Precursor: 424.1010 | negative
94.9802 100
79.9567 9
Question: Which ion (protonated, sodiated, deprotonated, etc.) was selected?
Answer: [M-H]-
Question: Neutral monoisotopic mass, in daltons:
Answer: 425.1079
Question: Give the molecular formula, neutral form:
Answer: C18H23N3O5S2
Question: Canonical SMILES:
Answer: COc1ccc(S(=O)(=O)N2CCCC2C(=O)NCc2csc(C)n2)cc1OC
Question: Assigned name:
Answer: 1-[(3,4-DIMETHOXYPHENYL)SULFONYL]-N-[(2-METHYL-1,3-THIAZOL-4-YL)METHYL]PROLINAMIDE
Question: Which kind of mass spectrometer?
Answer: Orbitrap ID-X
Question: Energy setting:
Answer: NCE 15/20/60 merged
